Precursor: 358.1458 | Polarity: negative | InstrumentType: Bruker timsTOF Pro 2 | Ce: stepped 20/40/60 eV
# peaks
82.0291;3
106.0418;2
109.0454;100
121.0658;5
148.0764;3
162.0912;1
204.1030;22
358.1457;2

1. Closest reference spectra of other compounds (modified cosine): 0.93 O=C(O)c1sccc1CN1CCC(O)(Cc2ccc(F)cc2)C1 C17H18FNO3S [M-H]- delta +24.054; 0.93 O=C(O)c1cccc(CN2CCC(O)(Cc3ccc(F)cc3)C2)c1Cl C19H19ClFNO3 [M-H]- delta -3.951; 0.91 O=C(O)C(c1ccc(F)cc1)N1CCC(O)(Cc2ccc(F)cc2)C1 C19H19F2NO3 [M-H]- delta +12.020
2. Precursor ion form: [M-H]-
3. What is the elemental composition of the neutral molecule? C20H22FNO4
4. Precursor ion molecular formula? C20H21FNO4-
5. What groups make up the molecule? carboxylic acid, alcohol, methoxy, tertiary amine, benzene ring, pyrrolidine, aryl fluoride
6. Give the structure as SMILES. COc1cccc(C(C(=O)O)N2CCC(O)(Cc3ccc(F)cc3)C2)c1
